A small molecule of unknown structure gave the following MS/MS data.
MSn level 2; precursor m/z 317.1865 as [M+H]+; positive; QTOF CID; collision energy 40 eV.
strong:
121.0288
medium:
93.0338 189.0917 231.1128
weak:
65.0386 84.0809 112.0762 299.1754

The [M+H]+ assignment implies a neutral mass of 317.1865 - 1.0073 = 316.1792 Da.
Within 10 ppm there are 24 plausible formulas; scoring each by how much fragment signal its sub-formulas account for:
C18H24N2O3 +1.7 ppm, 100%
C13H25ClN6O +4.4 ppm, 100%
C12H25N6O2P +4.9 ppm, 88%
C11H21FN8O2 +6.6 ppm, 100%
Rather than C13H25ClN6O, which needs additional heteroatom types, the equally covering C18H24N2O3 is selected (+1.7 ppm, RDBE 8).
Assigned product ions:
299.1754 C18H23N2O2+, loss of water (H2O)
231.1128 C13H15N2O2+, loss of C5H10O
189.0917 C12H13O2+, loss of C6H12N2O
121.0288 C7H5O2+, loss of C11H20N2O
93.0338 C6H5O+, loss of C12H20N2O2
Substructure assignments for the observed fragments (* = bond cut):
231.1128 *c1cccc(C(=O)NCC2CCCC(=O)N2)c1
189.0917 *C(=O)c1cccc(OC2CCCC2)c1
121.0288 *Oc1cccc(C(*)=O)c1
93.0338 *Oc1cccc(*)c1
It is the C18H24N2O3 compound drawn as O=C1CCCC(CNC(=O)c2cccc(OC3CCCC3)c2)N1.
